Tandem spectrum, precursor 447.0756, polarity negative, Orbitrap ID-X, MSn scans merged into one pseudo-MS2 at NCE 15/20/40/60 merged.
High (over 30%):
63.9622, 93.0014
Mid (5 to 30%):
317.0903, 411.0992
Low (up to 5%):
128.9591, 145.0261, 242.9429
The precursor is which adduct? [M+Cl]-
Formulas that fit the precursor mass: C19H19F3N2O3S (-1.6 ppm), C11H27Cl2FN6OS2 (+3.2 ppm), C12H19F3N8OS2 (-3.2 ppm); 124 CHNOPSFCl formulas within 5 ppm
Q: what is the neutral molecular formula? C19H19F3N2O3S
Which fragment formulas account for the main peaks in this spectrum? 411.0992 C19H18F3N2O3S-; 317.0903 C17H12F3N2O-; 93.0014 C2H5O2S-; 63.9622 O2S-
Annotated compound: N-[1-(ethanesulfonyl)-1,2,3,4-tetrahydroquinolin-6-yl]-2-(trifluoromethyl)benzamide
Proposed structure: CCS(=O)(=O)N1CCCc2cc(NC(=O)c3ccccc3C(F)(F)F)ccc21
